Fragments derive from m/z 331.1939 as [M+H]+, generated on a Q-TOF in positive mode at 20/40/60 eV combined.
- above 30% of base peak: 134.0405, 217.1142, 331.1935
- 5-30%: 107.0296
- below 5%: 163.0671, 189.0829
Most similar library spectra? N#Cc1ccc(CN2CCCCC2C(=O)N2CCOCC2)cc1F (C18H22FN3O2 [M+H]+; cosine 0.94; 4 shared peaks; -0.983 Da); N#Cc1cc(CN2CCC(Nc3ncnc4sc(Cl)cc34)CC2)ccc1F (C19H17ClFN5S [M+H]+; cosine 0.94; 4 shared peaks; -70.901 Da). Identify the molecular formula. C18H23FN4O. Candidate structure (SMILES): N#Cc1ccc(CN2CCC(N3CCCC3C(N)=O)CC2)c(F)c1.
